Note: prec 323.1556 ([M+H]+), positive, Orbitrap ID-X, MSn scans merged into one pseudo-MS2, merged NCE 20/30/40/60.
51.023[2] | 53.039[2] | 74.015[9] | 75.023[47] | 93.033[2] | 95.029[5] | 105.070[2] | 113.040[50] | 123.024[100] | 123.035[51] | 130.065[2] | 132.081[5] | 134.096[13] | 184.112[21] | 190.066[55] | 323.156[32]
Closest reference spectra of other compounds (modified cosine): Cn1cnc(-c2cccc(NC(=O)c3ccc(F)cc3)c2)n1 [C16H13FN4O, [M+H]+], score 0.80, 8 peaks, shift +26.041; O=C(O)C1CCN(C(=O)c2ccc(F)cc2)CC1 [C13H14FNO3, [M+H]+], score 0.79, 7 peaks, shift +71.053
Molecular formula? C20H19FN2O
Which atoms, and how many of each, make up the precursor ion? C20H20FN2O+
Deduced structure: O=C(NCC#CCN1CCc2ccccc2C1)c1cccc(F)c1
